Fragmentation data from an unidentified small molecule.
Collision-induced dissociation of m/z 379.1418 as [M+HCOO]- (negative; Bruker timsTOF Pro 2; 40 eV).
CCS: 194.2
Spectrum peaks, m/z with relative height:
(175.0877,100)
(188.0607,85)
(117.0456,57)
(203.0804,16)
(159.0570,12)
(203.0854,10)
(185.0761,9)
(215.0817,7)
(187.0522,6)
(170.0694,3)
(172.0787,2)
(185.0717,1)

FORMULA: C19H18N4O2
SMILES: Cc1ccc(C(N)=O)cc1NC1CCN(c2ccc(C#N)cc2)C1=O
